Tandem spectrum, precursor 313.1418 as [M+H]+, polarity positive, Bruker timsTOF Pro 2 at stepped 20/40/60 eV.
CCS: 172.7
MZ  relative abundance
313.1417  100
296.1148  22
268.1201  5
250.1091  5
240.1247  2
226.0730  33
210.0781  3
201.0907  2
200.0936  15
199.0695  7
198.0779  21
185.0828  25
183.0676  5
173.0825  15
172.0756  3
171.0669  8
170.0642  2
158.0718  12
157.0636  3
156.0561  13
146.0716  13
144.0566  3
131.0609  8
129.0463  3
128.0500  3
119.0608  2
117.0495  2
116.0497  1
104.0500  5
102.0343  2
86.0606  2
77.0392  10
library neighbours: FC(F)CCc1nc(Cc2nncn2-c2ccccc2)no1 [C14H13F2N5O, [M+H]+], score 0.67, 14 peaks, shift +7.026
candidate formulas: C13H25ClO6 (+1.8 ppm), C15H16N6O2 (+3.4 ppm), C14H20N2O6 (+7.6 ppm), C17H25ClOS (+9.8 ppm); 42 CHNOPSFCl formulas within 10 ppm
formula: C15H16N6O2
fragments: 296.1148 C15H14N5O2+, 226.0730 C11H8N5O+, 200.0936 C10H10N5+, 198.0779 C10H8N5+, 158.0718 C9H8N3+, 156.0561 C9H6N3+, 146.0716 C8H8N3+, 77.0392 C6H5+
name: 2-methyl-2-{3-[(4-phenyl-4H-1,2,4-triazol-3-yl)methyl]-1,2,4-oxadiazol-5-yl}propanamide
smiles: CC(C)(C(N)=O)c1nc(Cc2nncn2-c2ccccc2)no1
